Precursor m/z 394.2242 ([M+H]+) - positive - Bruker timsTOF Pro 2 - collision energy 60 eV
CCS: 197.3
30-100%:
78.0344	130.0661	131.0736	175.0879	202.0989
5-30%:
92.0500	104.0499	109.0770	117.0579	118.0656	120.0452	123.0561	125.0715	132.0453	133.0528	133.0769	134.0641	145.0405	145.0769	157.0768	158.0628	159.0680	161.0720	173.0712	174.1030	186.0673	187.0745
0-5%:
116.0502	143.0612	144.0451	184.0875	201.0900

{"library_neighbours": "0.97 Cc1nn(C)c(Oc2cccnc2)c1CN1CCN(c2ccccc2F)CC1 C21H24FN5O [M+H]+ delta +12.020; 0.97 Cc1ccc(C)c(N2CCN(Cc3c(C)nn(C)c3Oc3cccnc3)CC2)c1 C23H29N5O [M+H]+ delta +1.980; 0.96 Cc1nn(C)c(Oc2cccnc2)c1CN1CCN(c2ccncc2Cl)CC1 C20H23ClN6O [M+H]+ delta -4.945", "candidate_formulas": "C22H27N5O2 (+1.1 ppm), C19H31ClF3N3 (+2.7 ppm), C19H33F2NO3S (+5.1 ppm), C15H32FN7S2 (+6.3 ppm), C19H28F5N3 (-8.7 ppm); 44 CHNOPSFCl formulas within 10 ppm", "formula": "C22H27N5O2", "precursor_ion": "C22H28N5O2+", "fragments": "175.0879 C10H11N2O+, 131.0736 C9H9N+, 130.0661 C9H8N+", "smiles": "COc1cccc(N2CCN(Cc3c(C)nn(C)c3Oc3cccnc3)CC2)c1", "name": "1-{[1,3-dimethyl-5-(pyridin-3-yloxy)-1H-pyrazol-4-yl]methyl}-4-(3-methoxyphenyl)piperazine"}
